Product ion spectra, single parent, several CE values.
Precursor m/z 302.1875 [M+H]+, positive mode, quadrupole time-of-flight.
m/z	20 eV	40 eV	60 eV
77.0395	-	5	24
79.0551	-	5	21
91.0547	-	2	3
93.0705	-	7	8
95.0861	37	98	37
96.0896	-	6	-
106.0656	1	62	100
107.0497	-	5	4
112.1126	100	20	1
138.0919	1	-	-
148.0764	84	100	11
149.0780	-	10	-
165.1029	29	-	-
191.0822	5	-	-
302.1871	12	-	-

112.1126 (C7H14N+) dominates at low energy and 106.0656 (C7H8N+) at high energy.
FRAGMENTS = 165.1029 C9H13N2O+, 148.0764 C9H10NO+, 112.1126 C7H14N+, 106.0656 C7H8N+, 95.0861 C7H11+, 79.0551 C6H7+, 77.0395 C6H5+
FORMULA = C17H23N3O2
SMILES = CC(=O)Nc1cccc(CNC(=O)NCC2CC=CCC2)c1
